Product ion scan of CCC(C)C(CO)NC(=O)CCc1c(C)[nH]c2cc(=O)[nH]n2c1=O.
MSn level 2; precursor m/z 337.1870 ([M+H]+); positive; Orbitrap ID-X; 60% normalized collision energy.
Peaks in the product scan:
m/z|norm. int.
178.061|100
122.060|20
192.077|7
219.088|6
55.054|5
150.055|5
164.082|5
124.051|4
